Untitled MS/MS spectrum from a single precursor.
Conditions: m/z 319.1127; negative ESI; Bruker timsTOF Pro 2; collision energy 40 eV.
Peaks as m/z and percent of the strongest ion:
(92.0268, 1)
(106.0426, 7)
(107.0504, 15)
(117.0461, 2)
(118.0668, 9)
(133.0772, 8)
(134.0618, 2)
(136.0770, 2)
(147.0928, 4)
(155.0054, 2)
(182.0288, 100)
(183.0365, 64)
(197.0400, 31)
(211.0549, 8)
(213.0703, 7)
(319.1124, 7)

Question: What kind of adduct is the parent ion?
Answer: [M-H]-
Question: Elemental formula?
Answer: C16H20N2O3S
Question: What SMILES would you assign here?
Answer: CC(c1ccc(S(N)(=O)=O)cc1)N(C)Cc1cccc(O)c1
